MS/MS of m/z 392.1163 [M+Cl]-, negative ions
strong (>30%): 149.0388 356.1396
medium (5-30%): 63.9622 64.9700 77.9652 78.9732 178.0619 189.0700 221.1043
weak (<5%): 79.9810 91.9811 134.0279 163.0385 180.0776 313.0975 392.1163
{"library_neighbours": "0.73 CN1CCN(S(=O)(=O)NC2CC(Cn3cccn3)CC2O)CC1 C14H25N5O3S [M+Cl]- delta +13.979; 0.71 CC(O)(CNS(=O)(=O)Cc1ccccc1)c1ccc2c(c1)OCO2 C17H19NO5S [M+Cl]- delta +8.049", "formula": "C14H23N5O4S", "smiles": "c1(=O)cc(N2CCC(NS(=O)(=O)N3CCCC3)C2)n(C)c(=O)n1C", "instrument": "Orbitrap ID-X, MSn scans merged into one pseudo-MS2", "collision_energy": "merged NCE 15/20/40/60"}
